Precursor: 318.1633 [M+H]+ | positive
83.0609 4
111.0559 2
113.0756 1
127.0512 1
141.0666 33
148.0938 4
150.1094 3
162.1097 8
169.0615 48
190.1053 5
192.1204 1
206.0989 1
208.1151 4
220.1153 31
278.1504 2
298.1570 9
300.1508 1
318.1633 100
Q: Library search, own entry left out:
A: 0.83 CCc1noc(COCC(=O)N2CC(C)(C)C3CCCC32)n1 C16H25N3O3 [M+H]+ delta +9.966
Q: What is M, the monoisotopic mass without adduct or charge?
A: 317.1551
Q: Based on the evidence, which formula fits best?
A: C14H21F2N3O3
Q: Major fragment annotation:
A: 298.1570 C14H21FN3O3+; 220.1153 C10H16F2NO2+; 169.0615 C7H9N2O3+
Q: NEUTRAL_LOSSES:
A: FH (hydrogen fluoride) to 298.1570
Q: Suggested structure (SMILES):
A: CCc1noc(COCC(=O)N2CC(C)C(F)(F)C(C)C2)n1
Q: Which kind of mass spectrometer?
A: Bruker timsTOF Pro 2
Q: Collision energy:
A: 20 eV
Q: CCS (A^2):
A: 172.0
